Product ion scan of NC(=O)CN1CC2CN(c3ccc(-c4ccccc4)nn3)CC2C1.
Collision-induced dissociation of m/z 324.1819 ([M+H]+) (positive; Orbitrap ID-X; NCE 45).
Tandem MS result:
58.065 | 100 C3H8N+; 108.080 | 19 C7H10N+; 157.076 | 8 C10H9N2+; 184.087 | 12 C11H10N3+; 198.102 | 6 C12H12N3+; 200.118 | 8 C12H14N3+; 236.118 | 7 C15H14N3+; 324.182 | 24 C18H22N5O+
